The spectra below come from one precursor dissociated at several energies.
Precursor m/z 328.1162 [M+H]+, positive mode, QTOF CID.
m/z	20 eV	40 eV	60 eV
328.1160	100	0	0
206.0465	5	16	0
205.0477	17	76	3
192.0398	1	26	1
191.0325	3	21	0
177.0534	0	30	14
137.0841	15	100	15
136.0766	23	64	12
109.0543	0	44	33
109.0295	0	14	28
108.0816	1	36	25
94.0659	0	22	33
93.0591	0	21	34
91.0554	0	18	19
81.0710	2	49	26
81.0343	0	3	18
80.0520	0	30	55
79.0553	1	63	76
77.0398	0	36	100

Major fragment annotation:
205.0477 C9H8F3O2+, 192.0398 C8H7F3O2+, 191.0325 C8H6F3O2+, 177.0534 C8H8F3O+, 81.0710 C6H9+
Formula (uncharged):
C16H16F3NO3
Inferred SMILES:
FC(F)(F)COc1ccc(OCc2noc3c2CCCC3)cc1
